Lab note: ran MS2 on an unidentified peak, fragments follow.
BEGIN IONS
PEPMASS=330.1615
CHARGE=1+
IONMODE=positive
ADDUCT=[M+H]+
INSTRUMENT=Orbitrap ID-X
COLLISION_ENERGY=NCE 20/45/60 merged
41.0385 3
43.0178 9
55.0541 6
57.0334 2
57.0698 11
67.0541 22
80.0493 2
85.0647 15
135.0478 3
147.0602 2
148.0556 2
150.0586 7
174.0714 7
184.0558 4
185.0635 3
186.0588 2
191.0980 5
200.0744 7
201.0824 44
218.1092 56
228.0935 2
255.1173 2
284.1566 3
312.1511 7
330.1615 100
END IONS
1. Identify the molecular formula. C18H20FN3O2
2. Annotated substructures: amide, benzene ring, pyrazole, aryl fluoride
3. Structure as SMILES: O=C(Nc1nn(-c2ccc(F)cc2)c2c1CCC2)C1CCOCC1
